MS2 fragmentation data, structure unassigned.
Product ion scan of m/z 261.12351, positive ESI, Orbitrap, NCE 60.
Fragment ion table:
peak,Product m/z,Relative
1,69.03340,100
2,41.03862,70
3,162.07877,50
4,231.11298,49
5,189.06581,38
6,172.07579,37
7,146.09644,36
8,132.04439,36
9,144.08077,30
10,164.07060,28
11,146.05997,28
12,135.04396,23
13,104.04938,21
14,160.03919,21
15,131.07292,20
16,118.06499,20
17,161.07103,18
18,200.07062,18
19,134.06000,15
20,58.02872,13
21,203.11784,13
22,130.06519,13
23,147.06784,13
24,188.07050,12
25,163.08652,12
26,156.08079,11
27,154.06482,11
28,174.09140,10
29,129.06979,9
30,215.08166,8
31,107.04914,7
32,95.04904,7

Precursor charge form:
[M+H]+
From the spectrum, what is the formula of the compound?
C14H16N2O3
Structure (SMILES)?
CN1Cc2c(NC(=O)C3(C)COC3)cccc2C1=O
